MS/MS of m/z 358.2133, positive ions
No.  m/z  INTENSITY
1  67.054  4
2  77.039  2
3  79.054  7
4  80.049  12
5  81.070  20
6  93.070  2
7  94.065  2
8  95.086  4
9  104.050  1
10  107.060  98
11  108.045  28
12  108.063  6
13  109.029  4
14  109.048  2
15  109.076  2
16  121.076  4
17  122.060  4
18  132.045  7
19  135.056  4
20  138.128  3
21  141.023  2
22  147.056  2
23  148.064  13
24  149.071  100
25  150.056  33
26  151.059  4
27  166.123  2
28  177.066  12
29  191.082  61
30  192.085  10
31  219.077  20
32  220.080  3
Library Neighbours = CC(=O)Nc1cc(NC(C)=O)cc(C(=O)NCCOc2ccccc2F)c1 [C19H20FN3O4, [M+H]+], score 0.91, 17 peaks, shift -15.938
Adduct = [M+H]+
Neutral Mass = 357.2052
Formula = C20H27N3O3
Fragments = 191.082 C10H11N2O2+; 149.071 C8H9N2O+; 108.045 C6H6NO+
Smiles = N1(C(=O)c2cc(NC(C)=O)cc(NC(C)=O)c2)CCC2CCCCC2C1
Name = N-[3-(decahydroisoquinoline-2-carbonyl)-5-acetamidophenyl]acetamide
Instrument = Bruker timsTOF Pro 2
Collision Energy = 60 eV
Ccs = 192.8
